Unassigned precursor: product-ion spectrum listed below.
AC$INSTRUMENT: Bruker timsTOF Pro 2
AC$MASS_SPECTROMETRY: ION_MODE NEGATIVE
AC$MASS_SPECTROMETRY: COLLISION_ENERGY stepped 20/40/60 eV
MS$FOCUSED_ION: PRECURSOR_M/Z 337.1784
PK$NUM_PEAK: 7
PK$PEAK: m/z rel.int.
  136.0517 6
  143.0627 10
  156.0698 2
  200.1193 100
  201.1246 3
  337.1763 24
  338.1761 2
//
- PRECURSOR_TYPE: [M-H]-
- State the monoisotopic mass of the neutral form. 338.1855
- Precursor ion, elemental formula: C18H21N6O-
- Write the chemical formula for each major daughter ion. 200.1193 C12H14N3-, 143.0627 C9H7N2-, 136.0517 C6H6N3O-
- To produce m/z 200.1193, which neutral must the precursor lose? C6H7N3O
- State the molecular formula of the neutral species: C18H22N6O
- Groups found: urea; pyridine; piperidine; pyrazole
- SMILES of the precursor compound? Cc1n[nH]c(C)c1NC(=O)N1CCC(c2c[nH]c3ncccc23)CC1
